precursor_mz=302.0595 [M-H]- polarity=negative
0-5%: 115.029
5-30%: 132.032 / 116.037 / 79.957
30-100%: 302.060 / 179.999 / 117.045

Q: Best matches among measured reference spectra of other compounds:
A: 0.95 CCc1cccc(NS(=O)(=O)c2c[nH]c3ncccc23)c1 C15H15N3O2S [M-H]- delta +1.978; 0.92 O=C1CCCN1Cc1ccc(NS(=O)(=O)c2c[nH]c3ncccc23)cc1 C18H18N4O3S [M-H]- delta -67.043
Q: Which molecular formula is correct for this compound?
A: C14H13N3O3S
Q: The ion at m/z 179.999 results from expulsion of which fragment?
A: C7H8NO
Q: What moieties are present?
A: methoxy, aniline nitrogen, sulfonamide, benzene ring, pyridine
Q: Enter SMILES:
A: COc1ccccc1NS(=O)(=O)c1c[nH]c2ncccc12
Q: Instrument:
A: Orbitrap ID-X
Q: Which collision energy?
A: NCE 20/30/60 merged
